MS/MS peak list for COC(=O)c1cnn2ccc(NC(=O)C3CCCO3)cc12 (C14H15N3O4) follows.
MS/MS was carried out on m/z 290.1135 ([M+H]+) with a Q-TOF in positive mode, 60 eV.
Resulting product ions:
strong (>30%): 105.0449 132.0558 [C7H6N3+] 133.0636 160.0509 [C8H6N3O+]
medium (5-30%): 71.0488 [C4H7O+] 78.0333 [C5H4N+] 80.0493 [C5H6N+] 93.0449 103.0291 104.0495 107.0601 131.0243 [C7H3N2O+] 131.0610 [C8H7N2+] 158.0348 [C8H4N3O+] 159.0420 186.0300 [C9H4N3O2+]
weak (<5%): 104.0363 121.0764 145.0761 146.0711 [C8H8N3+]
CCS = 169.8
